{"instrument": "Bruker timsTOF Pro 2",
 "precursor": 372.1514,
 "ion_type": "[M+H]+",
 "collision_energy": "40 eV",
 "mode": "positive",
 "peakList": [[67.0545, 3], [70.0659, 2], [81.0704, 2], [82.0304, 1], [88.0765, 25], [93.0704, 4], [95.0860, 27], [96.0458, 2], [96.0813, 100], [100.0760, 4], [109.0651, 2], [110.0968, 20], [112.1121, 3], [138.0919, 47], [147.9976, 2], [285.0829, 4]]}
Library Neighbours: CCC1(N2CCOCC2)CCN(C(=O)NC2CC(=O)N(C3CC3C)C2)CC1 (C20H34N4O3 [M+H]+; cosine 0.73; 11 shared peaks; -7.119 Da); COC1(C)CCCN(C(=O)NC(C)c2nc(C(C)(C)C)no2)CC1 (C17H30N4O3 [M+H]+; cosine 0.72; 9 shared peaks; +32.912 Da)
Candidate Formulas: C10H17F4N9O2 (0.0 ppm), C14H27ClFN3O3S (-1.2 ppm), C17H26ClN3O2S (+1.9 ppm), C12H27Cl2N7S (+4.2 ppm), C9H22ClF4N7O2 (-5.0 ppm); 78 CHNOPSFCl formulas within 10 ppm
Formula: C17H26ClN3O2S
Groups: tertiary amine; urea; piperidine; morpholine; thiophene; aryl chloride
Smiles: CCC1(N2CCOCC2)CCN(C(=O)Nc2c(C)csc2Cl)CC1
Name: N-(2-chloro-4-methylthiophen-3-yl)-4-ethyl-4-(morpholin-4-yl)piperidine-1-carboxamide
